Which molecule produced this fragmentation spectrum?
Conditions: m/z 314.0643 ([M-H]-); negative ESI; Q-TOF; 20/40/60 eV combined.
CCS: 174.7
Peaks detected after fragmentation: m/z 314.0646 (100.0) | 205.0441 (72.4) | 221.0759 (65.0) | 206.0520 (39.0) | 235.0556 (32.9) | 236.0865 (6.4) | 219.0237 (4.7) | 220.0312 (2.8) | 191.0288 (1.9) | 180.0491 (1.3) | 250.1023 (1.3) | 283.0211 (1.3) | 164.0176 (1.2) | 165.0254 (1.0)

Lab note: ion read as [M-H]-, so M = 314.0643 + 1.0073 = 315.0716 Da.
Candidate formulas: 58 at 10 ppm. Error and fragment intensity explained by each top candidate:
C12H17N3O3S2 +1.4 ppm, 100%
C7H12F3N7O2S -3.0 ppm, 100%
C17H14FNO2S -4.3 ppm, 100%
Tied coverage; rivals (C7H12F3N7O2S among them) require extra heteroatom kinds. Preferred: C12H17N3O3S2, +1.4 ppm, RDBE 6.
Assign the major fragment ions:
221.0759 C11H13N2OS-, loss of CH3NO2S
206.0520 C10H10N2OS-, loss of C2H6NO2S
205.0441 C10H9N2OS-, loss of C2H7NO2S
Formula C12H17N3O3S2 - structure CNS(=O)(=O)Cc1nc2sc(C(C)(C)C)cc2c(=O)[nH]1.
